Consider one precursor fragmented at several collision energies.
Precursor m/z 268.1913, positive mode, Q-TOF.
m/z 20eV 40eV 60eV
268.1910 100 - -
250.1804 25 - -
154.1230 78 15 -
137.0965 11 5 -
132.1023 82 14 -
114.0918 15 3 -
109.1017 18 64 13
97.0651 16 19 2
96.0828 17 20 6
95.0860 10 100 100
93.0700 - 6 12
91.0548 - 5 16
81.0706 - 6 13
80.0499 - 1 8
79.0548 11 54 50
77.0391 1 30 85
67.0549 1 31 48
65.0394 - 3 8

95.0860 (C7H11+) becomes the base peak at high energy, while 268.1910 (C15H26NO3+) holds that role at low energy.
- What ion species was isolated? [M+H]+
- Neutral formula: C15H25NO3
- Inferred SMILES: O=C(CC1CC2CCC1C2)NC1CC(CO)(CO)C1
